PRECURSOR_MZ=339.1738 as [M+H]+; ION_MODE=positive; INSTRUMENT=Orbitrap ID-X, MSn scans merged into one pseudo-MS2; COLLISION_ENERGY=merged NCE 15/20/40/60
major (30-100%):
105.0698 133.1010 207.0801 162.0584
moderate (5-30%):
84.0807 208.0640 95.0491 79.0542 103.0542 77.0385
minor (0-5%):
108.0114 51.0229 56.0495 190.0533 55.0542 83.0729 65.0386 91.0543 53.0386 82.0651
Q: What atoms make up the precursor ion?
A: C17H27N2O3S+
Q: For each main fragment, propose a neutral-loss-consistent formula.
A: 207.0801 C7H15N2O3S+, 133.1010 C10H13+, 105.0698 C8H9+
Q: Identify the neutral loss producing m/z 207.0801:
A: C10H12
Q: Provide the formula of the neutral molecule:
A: C17H26N2O3S
Q: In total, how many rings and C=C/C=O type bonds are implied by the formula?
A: 6
Q: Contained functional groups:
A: amide; sulfonamide; benzene ring; piperidine
Q: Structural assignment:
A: CCC(NC(=O)C1CCCN(S(C)(=O)=O)C1)c1ccc(C)cc1
